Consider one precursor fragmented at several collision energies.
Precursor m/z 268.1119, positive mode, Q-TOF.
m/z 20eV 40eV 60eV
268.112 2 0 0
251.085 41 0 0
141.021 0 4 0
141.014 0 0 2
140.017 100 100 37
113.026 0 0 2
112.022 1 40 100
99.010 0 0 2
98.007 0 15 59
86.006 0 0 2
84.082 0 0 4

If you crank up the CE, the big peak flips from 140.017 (C6H6NOS+) to 112.022 (C5H6NS+).
ADDUCT: [M+H]+
FRAGMENTS: 251.085 C12H15N2O2S+; 140.017 C6H6NOS+; 112.022 C5H6NS+; 98.007 C4H4NS+
FORMULA: C12H17N3O2S
SMILES: NC(=O)C1CCCCN1C(=O)CCc1nccs1
